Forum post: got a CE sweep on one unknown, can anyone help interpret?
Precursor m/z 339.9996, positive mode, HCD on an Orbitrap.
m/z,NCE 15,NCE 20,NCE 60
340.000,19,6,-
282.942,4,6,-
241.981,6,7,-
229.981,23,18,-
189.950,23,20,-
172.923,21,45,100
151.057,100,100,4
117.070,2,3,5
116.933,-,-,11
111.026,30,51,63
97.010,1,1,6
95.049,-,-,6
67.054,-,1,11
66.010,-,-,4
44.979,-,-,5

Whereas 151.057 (C9H11S+) is the most intense fragment under gentle conditions, 172.923 (C5H2BrO2+) prevails under harsh ones.
What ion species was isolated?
[M+H]+
Which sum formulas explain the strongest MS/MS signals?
229.981 C8H9BrNO2+, 189.950 C5H5BrNO2+, 172.923 C5H2BrO2+, 151.057 C9H11S+, 116.933 C3H2Br+, 111.026 C6H7S+, 67.054 C5H7+
What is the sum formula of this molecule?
C14H14BrNO2S
Candidate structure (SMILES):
O=C(c1ccc(Br)o1)N(CCc1cccs1)C1CC1
